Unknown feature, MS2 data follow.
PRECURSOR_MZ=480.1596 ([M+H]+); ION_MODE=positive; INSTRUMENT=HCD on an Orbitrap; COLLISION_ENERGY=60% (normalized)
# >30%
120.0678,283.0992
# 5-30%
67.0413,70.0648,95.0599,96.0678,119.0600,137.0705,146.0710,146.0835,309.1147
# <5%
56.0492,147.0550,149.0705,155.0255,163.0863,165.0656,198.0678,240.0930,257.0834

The [M+H]+ assignment implies a neutral mass of 480.1596 - 1.0073 = 479.1523 Da.
153 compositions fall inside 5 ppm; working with C25H23ClFN5O2 (-0.2 ppm; RDBE 16).
Working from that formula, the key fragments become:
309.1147 C17H14FN4O+, loss of C8H10ClNO
283.0992 C15H12FN4O+, loss of C10H12ClNO
119.0600 C7H7N2+, loss of C18H17ClFN3O2
95.0599 C5H7N2+, loss of C20H17ClFN3O2
70.0648 C4H8N+, loss of C21H16ClFN4O2
Solution: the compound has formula C25H23ClFN5O2 and SMILES Fc1cccc(-c2noc(-c3ccc(N4CCN(CCOc5ccc(Cl)cc5)CC4)nc3)n2)c1.
